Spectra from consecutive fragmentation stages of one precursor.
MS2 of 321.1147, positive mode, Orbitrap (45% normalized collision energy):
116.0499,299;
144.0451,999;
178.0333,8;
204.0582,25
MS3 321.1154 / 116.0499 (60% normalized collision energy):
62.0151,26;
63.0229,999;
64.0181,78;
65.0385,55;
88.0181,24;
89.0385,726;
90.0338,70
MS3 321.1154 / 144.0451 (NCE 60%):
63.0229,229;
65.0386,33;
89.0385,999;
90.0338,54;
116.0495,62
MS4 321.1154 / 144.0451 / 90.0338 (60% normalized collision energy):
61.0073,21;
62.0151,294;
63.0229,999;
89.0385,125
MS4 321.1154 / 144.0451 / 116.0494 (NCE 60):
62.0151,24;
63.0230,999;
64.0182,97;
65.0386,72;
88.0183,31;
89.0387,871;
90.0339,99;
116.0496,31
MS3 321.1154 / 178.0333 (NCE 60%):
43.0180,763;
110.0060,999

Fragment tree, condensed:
C18H14FN4O+, minus C10H8FN3O gives C8H6N+
C18H14FN4O+, minus C9H8FN3 gives C9H6NO+, minus C3H2O gives C6H4N+
C18H14FN4O+, minus C9H8FN3 gives C9H6NO+, minus CO gives C8H6N+
Question: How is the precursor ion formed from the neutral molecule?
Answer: [M+H]+
Question: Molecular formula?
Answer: C18H13FN4O
Question: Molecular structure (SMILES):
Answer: Cc1c(C#N)cccc1C(=O)Nc1cn[nH]c1-c1ccccc1F
